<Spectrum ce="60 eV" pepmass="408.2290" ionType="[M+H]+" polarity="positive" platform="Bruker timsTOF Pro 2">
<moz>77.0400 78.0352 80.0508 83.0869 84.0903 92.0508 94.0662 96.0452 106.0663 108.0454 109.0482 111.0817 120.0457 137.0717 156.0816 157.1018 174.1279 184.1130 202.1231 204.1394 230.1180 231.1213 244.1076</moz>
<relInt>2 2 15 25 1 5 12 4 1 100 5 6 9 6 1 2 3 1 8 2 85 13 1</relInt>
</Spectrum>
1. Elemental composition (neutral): C24H29N3O3
2. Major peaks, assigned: 230.1180 C14H16NO2+; 202.1231 C13H16NO+; 137.0717 C7H9N2O+; 120.0457 C7H6NO+; 108.0454 C6H6NO+; 94.0662 C6H8N+; 83.0869 C6H11+; 80.0508 C5H6N+
3. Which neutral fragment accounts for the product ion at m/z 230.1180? C10H14N2O
4. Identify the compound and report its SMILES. C1(C(=O)Nc2cccc(C(=O)NCc3ccc(OCC4CC4)nc3)c2)CCCCC1
